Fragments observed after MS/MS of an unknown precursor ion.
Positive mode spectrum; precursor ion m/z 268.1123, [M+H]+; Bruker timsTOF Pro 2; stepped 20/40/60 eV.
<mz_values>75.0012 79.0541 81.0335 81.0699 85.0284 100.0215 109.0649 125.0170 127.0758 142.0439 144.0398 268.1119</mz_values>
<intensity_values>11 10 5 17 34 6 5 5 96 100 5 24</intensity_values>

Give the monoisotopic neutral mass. 267.1041. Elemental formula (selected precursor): C12H18N3O2S+. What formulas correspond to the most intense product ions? 142.0439 C5H8N3S+, 127.0758 C7H11O2+, 85.0284 C4H5O2+, 81.0699 C6H9+, 79.0541 C6H7+. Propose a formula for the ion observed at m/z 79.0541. C6H7+. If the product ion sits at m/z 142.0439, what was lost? C7H10O2. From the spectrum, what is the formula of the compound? C12H17N3O2S. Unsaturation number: 6. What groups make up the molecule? amide. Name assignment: N-(5-cyclopropyl-1,3,4-thiadiazol-2-yl)-3-(oxolan-2-yl)propanamide. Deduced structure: O=C(CCC1CCCO1)Nc1nnc(C2CC2)s1.
